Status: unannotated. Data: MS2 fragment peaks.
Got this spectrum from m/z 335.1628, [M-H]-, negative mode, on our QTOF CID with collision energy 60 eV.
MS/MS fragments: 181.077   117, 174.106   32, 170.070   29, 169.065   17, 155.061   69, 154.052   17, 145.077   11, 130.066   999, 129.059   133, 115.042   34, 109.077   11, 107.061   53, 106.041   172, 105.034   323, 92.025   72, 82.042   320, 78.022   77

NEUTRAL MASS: 336.1699
PRECURSOR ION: C18H19N6O-
FRAGMENTS: 107.061 C6H7N2-; 106.041 C5H4N3-; 92.025 C4H2N3-; 82.042 C3H4N3-; 78.022 C4H2N2-
FORMULA: C18H20N6O
RDBE: 12
GROUPS: amide, benzene ring, pyrazole
SMILES: Cc1cccc(-n2cc(C(=O)Nc3ccnn3C3CCCC3)nn2)c1
